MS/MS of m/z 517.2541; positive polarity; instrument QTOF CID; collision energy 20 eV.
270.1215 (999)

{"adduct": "[2M+Na]+", "neutral_mass": "247.1321", "formula": "C13H17N3O2", "precursor_ion": "C26H34N6NaO4+", "fragments": "270.1215 C13H17N3NaO2+"}
